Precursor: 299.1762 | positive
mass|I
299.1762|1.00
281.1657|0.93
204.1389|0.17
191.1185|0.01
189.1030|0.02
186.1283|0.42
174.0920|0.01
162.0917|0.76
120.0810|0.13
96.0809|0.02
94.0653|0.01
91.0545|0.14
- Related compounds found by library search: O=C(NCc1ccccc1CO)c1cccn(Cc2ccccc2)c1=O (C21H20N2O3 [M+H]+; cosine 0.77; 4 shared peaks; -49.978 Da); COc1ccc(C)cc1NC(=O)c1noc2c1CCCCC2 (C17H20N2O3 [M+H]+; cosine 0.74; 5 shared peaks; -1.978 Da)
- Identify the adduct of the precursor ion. [M+H]+
- Exact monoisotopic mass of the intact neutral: 298.1681
- Which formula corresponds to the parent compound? C18H22N2O2
- Can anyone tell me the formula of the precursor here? C18H23N2O2+
- Note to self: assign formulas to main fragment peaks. 281.1657 C18H21N2O+, 186.1283 C13H16N+, 162.0917 C10H12NO+
- Characteristic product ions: 91.0545 = benzyl/tropylium
- SMILES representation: C1CC(O)(Cn2ccccc2=O)CCN1Cc1ccccc1
- Instrument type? Orbitrap ID-X
- Energy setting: NCE 20
